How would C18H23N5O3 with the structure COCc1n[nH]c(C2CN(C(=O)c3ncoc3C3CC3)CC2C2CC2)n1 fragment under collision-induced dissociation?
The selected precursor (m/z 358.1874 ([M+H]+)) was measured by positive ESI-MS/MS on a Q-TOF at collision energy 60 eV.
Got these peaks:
+++ [over 30%]: 80.0499 [C5H6N+], 108.0450 [C6H6NO+], 136.0403 [C7H6NO2+]. ++ [5 to 30%]: 69.0338, 77.0390 [C6H5+], 78.0341 [C5H4N+], 91.0547 [C7H7+], 94.0290 [C5H4NO+], 118.0652 [C8H8N+], 147.0801. + [up to 5%]: 79.0549 [C6H7+], 81.0337, 92.0500 [C6H6N+], 106.0655 [C7H8N+], 107.0611 [C6H7N2+], 119.0609 [C7H7N2+], 120.0816 [C8H10N+], 130.0656, 133.0638, 160.0873 [C9H10N3+].
CCS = 186.9
